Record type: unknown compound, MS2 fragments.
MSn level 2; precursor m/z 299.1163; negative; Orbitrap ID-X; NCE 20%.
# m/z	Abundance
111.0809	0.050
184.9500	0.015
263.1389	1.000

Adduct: [M+Cl]-
Formula: C14H20N2O3
Name: Vorinostat
Smiles: O=C(CCCCCCC(=O)Nc1ccccc1)NO
Reported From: Humicola fuscoatra
